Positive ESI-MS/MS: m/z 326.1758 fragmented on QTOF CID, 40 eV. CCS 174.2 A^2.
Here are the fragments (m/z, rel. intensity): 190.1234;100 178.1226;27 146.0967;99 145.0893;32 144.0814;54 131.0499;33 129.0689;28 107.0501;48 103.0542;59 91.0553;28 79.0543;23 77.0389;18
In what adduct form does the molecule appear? [M+H]+
So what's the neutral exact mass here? 325.1678
Candidate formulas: C13H23N7OS (+0.1 ppm), C15H26F3NOS (-0.6 ppm), C20H23NO3 (+2.2 ppm), C12H27N3O5S (+4.2 ppm), C10H21F6N5 (-4.9 ppm); 29 CHNOPSFCl formulas within 10 ppm
Candidate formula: C20H23NO3
Which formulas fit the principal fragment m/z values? 190.1234 C12H16NO+; 146.0967 C10H12N+; 103.0542 C8H7+
The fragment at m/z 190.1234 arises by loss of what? C8H8O2
Identify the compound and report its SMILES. CC1(c2ccccc2)CN(C(=O)C(CO)c2ccccc2)CCO1
